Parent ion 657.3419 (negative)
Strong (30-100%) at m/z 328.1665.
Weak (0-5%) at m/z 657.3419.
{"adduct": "[2M-H]-", "neutral_mass": "329.1739", "formula": "C18H23N3O3", "fragments": "328.1665 C18H22N3O3-", "instrument": "Bruker timsTOF Pro 2", "collision_energy": "20 eV", "ccs": "246.5"}
